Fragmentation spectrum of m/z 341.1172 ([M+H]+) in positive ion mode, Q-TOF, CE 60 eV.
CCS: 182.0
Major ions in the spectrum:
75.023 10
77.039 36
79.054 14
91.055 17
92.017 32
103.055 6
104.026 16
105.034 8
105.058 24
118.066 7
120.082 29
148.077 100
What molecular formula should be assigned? C15H20N2O5S
Give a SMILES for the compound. CN(C)S(=O)(=O)c1ccc(C(=O)N(CCC(=O)O)C2CC2)cc1
